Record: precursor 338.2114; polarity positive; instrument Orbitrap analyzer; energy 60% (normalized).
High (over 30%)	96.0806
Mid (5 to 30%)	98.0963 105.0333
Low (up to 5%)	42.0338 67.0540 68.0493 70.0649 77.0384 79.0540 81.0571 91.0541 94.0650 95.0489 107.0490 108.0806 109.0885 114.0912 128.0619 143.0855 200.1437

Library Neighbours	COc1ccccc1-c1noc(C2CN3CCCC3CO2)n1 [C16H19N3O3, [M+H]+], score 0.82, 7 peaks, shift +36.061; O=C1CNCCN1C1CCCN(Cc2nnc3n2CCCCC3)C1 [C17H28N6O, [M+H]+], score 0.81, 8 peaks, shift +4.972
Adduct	[M+H]+
Formula	C22H27NO2
Diagnostic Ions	105.0333 = benzoyl, 91.0541 = benzyl/tropylium
Smiles	CN1C(CC(=O)c2ccccc2)CCCC1CC(O)c1ccccc1
Name	lobeline
